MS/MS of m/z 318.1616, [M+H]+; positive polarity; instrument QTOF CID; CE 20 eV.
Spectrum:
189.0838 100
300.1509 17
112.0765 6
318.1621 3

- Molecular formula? C17H20FN3O2
- Substructure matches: amide; alcohol; benzene ring; pyrazole; aryl fluoride
- Suggested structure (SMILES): CC(NC(=O)C1CC(C)(O)C1)c1ccc(-n2cccn2)c(F)c1
- Known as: N-[(1R)-1-[3-fluoro-4-(1H-pyrazol-1-yl)phenyl]ethyl]-3-hydroxy-3-methylcyclobutane-1-carboxamide
